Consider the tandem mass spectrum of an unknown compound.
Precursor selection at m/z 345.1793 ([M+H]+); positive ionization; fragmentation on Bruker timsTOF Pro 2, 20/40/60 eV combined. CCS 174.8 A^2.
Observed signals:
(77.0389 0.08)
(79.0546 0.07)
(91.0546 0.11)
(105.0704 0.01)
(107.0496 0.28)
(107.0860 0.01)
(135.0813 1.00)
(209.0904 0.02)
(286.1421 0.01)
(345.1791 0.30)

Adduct [M+H]+ -> M = 345.1793 - 1.0073 = 344.1720 Da
Of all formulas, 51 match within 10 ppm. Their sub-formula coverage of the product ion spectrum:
C17H23F3N2O2 +2.5 ppm, 100%
C15H20N8O2 +3.2 ppm, 100%
C19H24N2O4 -4.6 ppm, 100%
No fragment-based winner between C17H23F3N2O2 and C15H20N8O2; C17H23F3N2O2 is assigned (+2.5 ppm, RDBE 6).
MS2 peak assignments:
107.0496 C7H7O+, loss of C10H17F3N2O
91.0546 C7H7+, loss of C10H17F3N2O2; benzyl/tropylium
79.0546 C6H7+, loss of C11H17F3N2O2
77.0389 C6H5+, loss of C11H19F3N2O2; phenyl
Fragment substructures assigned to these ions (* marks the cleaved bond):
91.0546 *Cc1cccc(*)c1
79.0546 *c1cccc(*)c1
77.0389 *c1cccc(*)c1
We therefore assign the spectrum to CCOc1cccc(CN2CC(NC(C)=O)CCC2C(F)(F)F)c1, a compound of formula C17H23F3N2O2.
